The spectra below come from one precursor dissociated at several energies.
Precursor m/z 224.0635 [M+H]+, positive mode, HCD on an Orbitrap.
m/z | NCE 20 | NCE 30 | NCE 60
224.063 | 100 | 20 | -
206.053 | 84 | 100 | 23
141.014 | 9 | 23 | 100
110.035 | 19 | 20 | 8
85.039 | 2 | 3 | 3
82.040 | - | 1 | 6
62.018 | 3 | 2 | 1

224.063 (C10H8F2N3O+) rules the low-energy spectrum, and 141.014 (C7H3F2O+) rules the high-energy one.
What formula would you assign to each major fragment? 206.053 C10H6F2N3+; 141.014 C7H3F2O+; 110.035 C4H4N3O+. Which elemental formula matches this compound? C10H7F2N3O. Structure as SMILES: O=C(Nc1ccn[nH]1)c1c(F)cccc1F. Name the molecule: CRAC intermediate 1.
